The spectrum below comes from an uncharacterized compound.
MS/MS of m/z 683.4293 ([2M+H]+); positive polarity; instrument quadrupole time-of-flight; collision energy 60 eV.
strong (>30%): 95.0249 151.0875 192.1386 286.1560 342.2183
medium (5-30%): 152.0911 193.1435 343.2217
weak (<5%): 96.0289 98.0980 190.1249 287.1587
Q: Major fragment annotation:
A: 342.2183 C20H28N3O2+; 286.1560 C16H20N3O2+; 192.1386 C12H18NO+; 151.0875 C8H11N2O+; 95.0249 C4H3N2O+
Q: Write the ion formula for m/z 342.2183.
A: C20H28N3O2+
Q: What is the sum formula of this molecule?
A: C20H27N3O2
Q: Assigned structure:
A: CC(C)(C)n1cc(C(=O)N2CCC(COc3ccccc3)CC2)cn1
